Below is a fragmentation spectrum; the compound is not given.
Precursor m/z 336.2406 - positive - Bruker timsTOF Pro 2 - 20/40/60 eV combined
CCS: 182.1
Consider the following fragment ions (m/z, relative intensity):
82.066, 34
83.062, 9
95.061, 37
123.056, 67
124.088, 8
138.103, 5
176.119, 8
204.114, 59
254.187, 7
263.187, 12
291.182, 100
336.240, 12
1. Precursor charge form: [M+H]+
2. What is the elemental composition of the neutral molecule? C17H29N5O2
3. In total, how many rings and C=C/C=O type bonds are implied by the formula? 6
4. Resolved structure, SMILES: CC(C)C(=O)NC1CCN(C(=O)C(c2cncn2C)N(C)C)CC1
